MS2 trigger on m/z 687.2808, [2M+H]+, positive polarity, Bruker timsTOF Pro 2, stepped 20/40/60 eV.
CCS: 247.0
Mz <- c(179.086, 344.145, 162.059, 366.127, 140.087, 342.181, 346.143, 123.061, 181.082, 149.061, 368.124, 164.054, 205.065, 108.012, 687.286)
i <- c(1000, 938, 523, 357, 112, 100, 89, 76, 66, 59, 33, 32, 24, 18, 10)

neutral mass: 343.1366
formula: C15H22FN3O3S
smiles: CS(=O)(=O)N1CCCC(NC(=O)NCCc2ccc(F)cc2)C1
